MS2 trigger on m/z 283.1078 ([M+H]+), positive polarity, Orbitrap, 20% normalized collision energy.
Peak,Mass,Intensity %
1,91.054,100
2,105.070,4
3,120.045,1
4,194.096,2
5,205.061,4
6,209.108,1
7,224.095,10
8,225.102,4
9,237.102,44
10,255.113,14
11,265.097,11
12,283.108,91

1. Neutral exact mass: 282.1004
2. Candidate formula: C16H14N2O3
3. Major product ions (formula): 265.097 C16H13N2O2+, 255.113 C15H15N2O2+, 237.102 C15H13N2O+, 224.095 C14H12N2O+, 91.054 C7H7+
4. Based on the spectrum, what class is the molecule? Benzopyrazoles / Indazoles
5. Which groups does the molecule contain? carboxylic acid; benzene ring; pyrazole
6. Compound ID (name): bendazac
7. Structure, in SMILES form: c1ccc2c(OCC(=O)O)nn(Cc3ccccc3)c2c1
